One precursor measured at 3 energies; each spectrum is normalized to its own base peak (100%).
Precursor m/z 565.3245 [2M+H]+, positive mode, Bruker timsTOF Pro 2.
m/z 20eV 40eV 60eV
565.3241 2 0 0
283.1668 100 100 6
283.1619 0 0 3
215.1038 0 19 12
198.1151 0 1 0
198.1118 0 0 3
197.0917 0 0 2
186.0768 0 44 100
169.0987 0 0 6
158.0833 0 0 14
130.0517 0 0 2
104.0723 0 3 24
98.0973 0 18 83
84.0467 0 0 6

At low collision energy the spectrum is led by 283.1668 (C14H23N2O4+); at high energy, 186.0768 (C8H12NO4+) takes over.
Q: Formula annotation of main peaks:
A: 283.1668 C14H23N2O4+, 215.1038 C9H15N2O4+, 186.0768 C8H12NO4+, 104.0723 C4H10NO2+, 98.0973 C6H12N+
Q: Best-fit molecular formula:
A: C14H22N2O4
Q: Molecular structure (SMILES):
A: CCN(CC(=O)O)C(=O)C1CC(=O)N(C2CCCC2)C1
